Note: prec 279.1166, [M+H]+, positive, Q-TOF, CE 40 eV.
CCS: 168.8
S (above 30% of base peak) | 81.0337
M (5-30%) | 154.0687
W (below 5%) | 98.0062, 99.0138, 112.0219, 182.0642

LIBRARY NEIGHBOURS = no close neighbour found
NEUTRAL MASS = 278.1089
FORMULA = C14H18N2O2S
FRAGMENTS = 182.0642 C9H12NOS+, 154.0687 C8H12NS+, 112.0219 C5H6NS+, 81.0337 C5H5O+
SMILES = CC(C)Cc1csc(CC(=O)NCc2ccco2)n1
